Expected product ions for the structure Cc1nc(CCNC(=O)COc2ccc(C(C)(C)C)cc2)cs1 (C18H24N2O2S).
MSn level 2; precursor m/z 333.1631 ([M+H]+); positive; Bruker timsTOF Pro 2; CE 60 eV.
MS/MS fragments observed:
tall, over 30%: 84.003, 85.011, 91.055, 105.070, 126.038
medium, 5 to 30%: 77.039, 113.030, 114.038, 117.070, 124.022, 125.030, 133.102
